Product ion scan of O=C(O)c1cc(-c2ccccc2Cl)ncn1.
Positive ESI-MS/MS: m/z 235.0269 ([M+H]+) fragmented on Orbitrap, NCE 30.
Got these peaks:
m/z 162.010 intensiteit 19
m/z 180.021 intensiteit 100
m/z 189.021 intensiteit 6
m/z 191.037 intensiteit 4
m/z 235.027 intensiteit 3
